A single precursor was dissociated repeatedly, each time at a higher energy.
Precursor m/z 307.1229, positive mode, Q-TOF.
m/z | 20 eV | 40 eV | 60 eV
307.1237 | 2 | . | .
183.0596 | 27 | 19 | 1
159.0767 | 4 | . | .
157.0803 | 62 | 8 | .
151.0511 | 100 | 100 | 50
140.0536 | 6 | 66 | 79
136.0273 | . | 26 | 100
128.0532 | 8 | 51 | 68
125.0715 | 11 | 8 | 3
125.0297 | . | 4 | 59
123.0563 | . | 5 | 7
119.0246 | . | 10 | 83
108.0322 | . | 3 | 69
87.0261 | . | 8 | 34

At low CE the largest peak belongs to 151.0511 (C7H7N2O2+); by high CE, 136.0273 (C6H4N2O2+) is largest.
ADDUCT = [M+H]+
FRAGMENTS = 183.0596 C8H11N2OS+, 157.0803 C7H13N2S+, 151.0511 C7H7N2O2+, 140.0536 C7H10NS+, 136.0273 C6H4N2O2+, 128.0532 C6H10NS+, 125.0715 C6H9N2O+, 125.0297 C6H7NS+
FORMULA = C14H18N4O2S
SMILES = CCc1cnc(CCNC(=O)Nc2ccc(OC)nc2)s1
